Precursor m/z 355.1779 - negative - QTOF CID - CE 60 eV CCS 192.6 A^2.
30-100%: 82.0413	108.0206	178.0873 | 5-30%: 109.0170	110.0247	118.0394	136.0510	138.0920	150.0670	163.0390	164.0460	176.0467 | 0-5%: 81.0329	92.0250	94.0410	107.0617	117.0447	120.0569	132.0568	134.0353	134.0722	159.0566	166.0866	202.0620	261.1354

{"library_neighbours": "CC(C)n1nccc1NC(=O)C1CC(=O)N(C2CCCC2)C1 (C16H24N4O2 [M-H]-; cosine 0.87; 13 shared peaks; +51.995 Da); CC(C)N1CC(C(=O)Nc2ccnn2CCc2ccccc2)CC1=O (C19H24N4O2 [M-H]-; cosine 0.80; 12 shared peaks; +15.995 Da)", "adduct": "[M-H]-", "formula": "C19H24N4O3", "precursor_ion": "C19H23N4O3-", "fragments": "178.0873 C10H12NO2-, 164.0460 C7H6N3O2-, 150.0670 C7H8N3O-, 138.0920 C8H12NO-, 136.0510 C6H6N3O-, 110.0247 C5H4NO2-, 108.0206 C4H2N3O-, 82.0413 C3H4N3-", "groups": "amide, lactam, furan, pyrazole", "smiles": "Cc1ccc(Cn2nccc2NC(=O)C2CC(=O)N(C3CCCC3)C2)o1"}
